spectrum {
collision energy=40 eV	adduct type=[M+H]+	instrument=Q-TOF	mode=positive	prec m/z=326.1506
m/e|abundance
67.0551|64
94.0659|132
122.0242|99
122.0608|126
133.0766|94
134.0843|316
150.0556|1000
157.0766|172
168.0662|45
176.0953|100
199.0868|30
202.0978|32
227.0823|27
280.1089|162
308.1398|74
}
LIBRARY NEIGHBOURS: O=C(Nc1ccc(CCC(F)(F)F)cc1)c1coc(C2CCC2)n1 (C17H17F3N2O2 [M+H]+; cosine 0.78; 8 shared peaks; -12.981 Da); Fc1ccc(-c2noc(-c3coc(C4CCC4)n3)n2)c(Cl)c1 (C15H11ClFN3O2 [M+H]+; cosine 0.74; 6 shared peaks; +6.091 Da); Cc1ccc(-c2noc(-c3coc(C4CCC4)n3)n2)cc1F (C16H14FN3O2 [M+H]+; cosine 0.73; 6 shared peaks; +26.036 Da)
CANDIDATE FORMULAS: C11H25ClN5O2P (-0.4 ppm), C9H21FN7O3P (+1.8 ppm), C18H19N3O3 (+2.1 ppm), C10H24ClN7OS (-5.6 ppm); 38 CHNOPSFCl formulas within 10 ppm
FORMULA: C18H19N3O3
SMILES: c1cc2c(cc1NC(=O)c1coc(C3CCC3)n1)CCN2C(C)=O
